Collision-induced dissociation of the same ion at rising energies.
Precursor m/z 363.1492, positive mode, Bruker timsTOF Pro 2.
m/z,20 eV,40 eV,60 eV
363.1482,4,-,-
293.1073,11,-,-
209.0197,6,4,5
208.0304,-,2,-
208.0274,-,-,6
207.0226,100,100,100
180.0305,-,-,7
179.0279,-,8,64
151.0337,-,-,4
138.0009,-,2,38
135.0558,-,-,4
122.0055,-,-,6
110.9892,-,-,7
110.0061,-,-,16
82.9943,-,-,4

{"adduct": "[M+H]+", "fragments": "293.1073 C13H17N4O2S+; 207.0226 C9H7N2O2S+; 179.0279 C8H7N2OS+", "formula": "C17H22N4O3S", "smiles": "Cc1c(C(=O)N2CCN(C(=O)C(C)C)CC2)sc2ncn(C)c(=O)c12", "name": "3,5-dimethyl-6-[4-(2-methylpropanoyl)piperazine-1-carbonyl]-3H,4H-thieno[2,3-d]pyrimidin-4-one"}
